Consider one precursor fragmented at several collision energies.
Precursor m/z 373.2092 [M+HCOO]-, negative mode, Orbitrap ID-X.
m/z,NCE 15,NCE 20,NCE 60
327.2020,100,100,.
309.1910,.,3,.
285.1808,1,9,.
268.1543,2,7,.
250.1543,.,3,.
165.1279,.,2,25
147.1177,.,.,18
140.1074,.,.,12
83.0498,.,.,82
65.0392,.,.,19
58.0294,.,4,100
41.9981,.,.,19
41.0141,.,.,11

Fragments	165.1279 C11H17O-, 83.0498 C5H7O-, 58.0294 C2H4NO-, 41.9981 CNO-, 41.0141 CHN2-
Formula	C15H28N4O4
Smiles	CCC(CC)C(NC(C)=O)C1C(N=C(N)N)CC(C(=O)O)C1O
Name	Peramivir
